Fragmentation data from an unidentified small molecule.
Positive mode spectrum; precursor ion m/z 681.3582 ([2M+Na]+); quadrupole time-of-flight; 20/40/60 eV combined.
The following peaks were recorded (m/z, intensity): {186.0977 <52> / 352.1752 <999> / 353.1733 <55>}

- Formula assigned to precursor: C34H46N10NaO4+
- Annotated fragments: 352.1752 C17H23N5NaO2+
- Neutral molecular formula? C17H23N5O2
- Resolved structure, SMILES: CC(=O)NCc1cc(OC2CCN(CCn3cccn3)C2)ccn1
